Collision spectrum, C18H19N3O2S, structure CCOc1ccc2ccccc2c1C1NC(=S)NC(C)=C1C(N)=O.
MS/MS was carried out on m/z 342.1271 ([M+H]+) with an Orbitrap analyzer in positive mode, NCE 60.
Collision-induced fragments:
Strong [> 30 %]: 153.0117 [C6H5N2OS+] 193.0650 221.0601 [C15H9O2+] | Medium [5–30 %]: 44.0495 125.0168 [C5H5N2S+] 165.0700 [C13H9+] 172.0759 [C11H10NO+] 238.0866 [C15H12NO2+]
